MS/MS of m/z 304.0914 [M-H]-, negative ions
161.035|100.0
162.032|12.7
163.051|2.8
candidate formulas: C12H14F3N3O3 (-0.2 ppm), C9H21ClFN3O3S (+3.5 ppm), C10H13F6N3O (+7.9 ppm), C10H11F4N7 (-8.3 ppm), C10H16FN5O3S (+9.5 ppm); 43 CHNOPSFCl formulas within 10 ppm
formula: C12H14F3N3O3
fragments: 161.035 C8H5N2O2-
groups: alcohol; urea; pyridine; trifluoromethyl
smiles: c1(NC(=O)NC2(CO)CCOC2)ccc(C(F)(F)F)nc1
instrument: Bruker timsTOF Pro 2
collision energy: 40 eV
ccs: 173.8
